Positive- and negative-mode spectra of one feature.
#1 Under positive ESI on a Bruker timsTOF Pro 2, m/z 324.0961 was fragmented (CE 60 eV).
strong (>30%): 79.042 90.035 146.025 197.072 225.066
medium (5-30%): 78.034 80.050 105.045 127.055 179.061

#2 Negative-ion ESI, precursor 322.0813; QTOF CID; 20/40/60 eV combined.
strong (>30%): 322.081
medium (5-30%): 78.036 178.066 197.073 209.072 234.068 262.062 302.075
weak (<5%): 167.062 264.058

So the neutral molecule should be 323.0888 from 324.0961 as [M+H]+; 323.0886 from 322.0813 as [M-H]-.
Question: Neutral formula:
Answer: C15H12F3N3O2
Question: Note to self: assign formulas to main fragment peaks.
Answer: from the [M-H]- precursor, 302.075 C15H10F2N3O2-, 262.062 C15H8N3O2-, 234.068 C14H8N3O-, 209.072 C13H9N2O-, 167.062 C11H7N2-
Question: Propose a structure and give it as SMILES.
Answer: O=C(Nc1ccccc1C(=O)NCC(F)(F)F)c1ccncc1
Question: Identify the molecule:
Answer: N-{2-[(2,2,2-trifluoroethyl)carbamoyl]phenyl}pyridine-4-carboxamide
